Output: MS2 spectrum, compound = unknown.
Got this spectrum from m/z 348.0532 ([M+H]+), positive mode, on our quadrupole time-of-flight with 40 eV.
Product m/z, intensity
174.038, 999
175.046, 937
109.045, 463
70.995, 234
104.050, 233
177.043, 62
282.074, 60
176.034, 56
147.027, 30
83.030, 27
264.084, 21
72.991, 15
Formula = C17H14FNO2S2
Smiles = O=S(=O)(Cc1csc(-c2ccccc2)n1)Cc1ccccc1F
